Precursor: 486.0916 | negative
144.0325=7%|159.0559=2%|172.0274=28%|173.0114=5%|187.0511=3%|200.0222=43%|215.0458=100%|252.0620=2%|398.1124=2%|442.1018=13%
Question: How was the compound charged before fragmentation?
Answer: [M-H]-
Question: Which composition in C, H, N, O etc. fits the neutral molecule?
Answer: C23H16F3N3O6
Question: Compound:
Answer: Fulacimstat
Question: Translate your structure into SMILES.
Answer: Cn1c(=O)oc2cc(-n3cc(C(=O)O)c(=O)n(C4CCc5c4cccc5C(F)(F)F)c3=O)ccc21
Question: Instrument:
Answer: Orbitrap ID-X
Question: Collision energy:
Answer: NCE 15/20/60 merged
